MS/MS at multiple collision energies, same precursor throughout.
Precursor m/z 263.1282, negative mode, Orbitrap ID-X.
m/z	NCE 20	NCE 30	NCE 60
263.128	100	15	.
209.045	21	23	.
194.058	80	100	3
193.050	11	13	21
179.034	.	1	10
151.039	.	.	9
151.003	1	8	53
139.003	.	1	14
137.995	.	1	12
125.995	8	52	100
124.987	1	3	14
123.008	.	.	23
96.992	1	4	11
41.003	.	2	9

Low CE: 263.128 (C15H19O4-) most intense. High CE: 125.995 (C5H2O4-) most intense.
Which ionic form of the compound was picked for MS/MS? [M-H]-
Main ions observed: 194.058 C10H10O4-, 193.050 C10H9O4-, 151.003 C7H3O4-, 139.003 C6H3O4-, 137.995 C6H2O4-, 125.995 C5H2O4-, 124.987 C5HO4-, 123.008 C6H3O3-
Give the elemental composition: C15H20O4
What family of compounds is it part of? Vinylogous acids
Which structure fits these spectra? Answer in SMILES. CC(C)=CCC1(CC=C(C)C)C(=O)C(O)=C(O)C1=O
Compound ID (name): hulupinic acid
